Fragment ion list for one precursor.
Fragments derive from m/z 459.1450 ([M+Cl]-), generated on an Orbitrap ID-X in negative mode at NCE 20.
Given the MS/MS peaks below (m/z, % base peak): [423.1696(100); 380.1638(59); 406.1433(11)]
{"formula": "C22H24N4O5", "smiles": "COc1ccc(C2C(C(=O)Nc3cccc(C(=O)NC(N)=O)c3)CCC(=O)N2C)cc1"}
